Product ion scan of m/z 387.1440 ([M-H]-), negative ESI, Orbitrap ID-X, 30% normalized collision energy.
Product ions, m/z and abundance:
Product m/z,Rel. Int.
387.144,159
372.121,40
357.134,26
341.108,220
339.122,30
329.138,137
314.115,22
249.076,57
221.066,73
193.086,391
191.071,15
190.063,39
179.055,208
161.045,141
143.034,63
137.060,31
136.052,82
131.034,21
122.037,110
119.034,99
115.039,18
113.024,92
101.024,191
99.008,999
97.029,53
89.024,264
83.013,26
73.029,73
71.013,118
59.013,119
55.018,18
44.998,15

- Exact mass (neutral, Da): 388.1522
- What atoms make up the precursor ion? C21H23O7-
- What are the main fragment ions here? 329.138 C19H21O5-; 193.086 C11H13O3-; 101.024 C4H5O3-; 99.008 C4H3O3-; 89.024 C3H5O3-
- Which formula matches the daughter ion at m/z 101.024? C4H5O3-
- The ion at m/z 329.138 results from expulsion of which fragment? C2H2O2
- Hallmark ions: 59.013 = acetate or sugar cross-ring ion
- Anyone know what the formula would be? C21H24O7
- Hydrogen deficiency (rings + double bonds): 10
- Chemical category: Furanoid lignans
- NP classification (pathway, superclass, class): Shikimates and Phenylpropanoids > Lignans > Dibenzylbutyrolactone lignans
- Groups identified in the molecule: lactone, phenol, alcohol, methoxy, benzene ring
- What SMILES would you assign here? COc1cc(CC2(O)C(=O)OCC2Cc2ccc(OC)c(OC)c2)ccc1O
- What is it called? Trachelogenin
- Which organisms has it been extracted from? Ipomoea cairica, Trachelospermum axillare, Trachelospermum asiaticum and others
